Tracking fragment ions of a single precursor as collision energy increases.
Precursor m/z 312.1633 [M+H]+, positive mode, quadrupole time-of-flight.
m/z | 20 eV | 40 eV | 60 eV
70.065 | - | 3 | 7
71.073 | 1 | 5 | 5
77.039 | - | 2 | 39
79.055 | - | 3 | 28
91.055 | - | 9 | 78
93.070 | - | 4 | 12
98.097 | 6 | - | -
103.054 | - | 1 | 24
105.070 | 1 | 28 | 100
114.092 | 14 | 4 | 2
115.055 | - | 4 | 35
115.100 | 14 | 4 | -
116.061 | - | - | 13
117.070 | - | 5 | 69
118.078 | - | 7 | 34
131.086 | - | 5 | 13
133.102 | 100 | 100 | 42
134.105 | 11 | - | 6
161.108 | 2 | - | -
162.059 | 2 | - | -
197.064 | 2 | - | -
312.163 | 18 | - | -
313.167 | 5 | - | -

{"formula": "C16H25NO3S", "smiles": "Cc1cc(C)c(C)c(S(=O)(=O)N2CC(C)OC(C)C2)c1C"}
